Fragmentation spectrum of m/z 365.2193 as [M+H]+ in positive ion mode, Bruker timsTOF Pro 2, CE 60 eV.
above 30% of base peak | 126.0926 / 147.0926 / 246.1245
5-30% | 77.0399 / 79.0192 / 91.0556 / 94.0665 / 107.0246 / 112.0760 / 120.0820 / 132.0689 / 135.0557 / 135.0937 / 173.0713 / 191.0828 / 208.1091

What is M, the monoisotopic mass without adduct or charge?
364.2111
Parent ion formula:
C18H29N4O4+
Propose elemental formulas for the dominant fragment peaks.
246.1245 C13H16N3O2+; 208.1091 C10H14N3O2+; 147.0926 C9H11N2+; 126.0926 C7H12NO+; 79.0192 C5H3O+
Write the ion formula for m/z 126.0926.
C7H12NO+
Q: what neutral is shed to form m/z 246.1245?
C5H13NO2
What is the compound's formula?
C18H28N4O4
What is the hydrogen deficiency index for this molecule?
7
Q: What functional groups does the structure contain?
amide, tertiary amine, piperidine, pyrazole
Proposed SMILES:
NC(=O)c1cc2n(n1)CC1(CCN(CCOCC3CCCO3)CC1)OC2
